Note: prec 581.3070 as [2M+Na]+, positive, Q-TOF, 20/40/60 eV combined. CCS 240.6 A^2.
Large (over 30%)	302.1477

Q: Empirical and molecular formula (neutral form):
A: C14H21N3O3
